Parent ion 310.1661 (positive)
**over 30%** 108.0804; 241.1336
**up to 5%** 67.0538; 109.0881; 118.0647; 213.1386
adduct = [M+H]+
neutral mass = 309.1590
formula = C17H19N5O
fragments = 241.1336 C15H17N2O+, 118.0647 C8H8N+, 108.0804 C7H10N+
groups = amide; benzene ring
smiles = Cc1ccc(C)n1CC(=O)Nc1ccc(Cn2cncn2)cc1
instrument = Orbitrap ID-X
collision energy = merged NCE 20/30/60
